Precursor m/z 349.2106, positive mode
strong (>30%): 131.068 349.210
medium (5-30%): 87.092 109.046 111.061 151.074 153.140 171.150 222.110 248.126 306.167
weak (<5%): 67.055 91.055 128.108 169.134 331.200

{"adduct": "[M+H]+", "candidate_formulas": "C13H29N6O3P (-1.6 ppm), C17H27F3N2O2 (+2.5 ppm), C22H27F3 (-9.1 ppm); 31 CHNOPSFCl formulas within 10 ppm", "formula": "C17H27F3N2O2", "smiles": "O=C(C1CCCCC1C(F)(F)F)N1CCN(C2CCCC2O)CC1", "instrument": "Bruker timsTOF Pro 2", "collision_energy": "20/40/60 eV combined", "ccs": "179.1"}
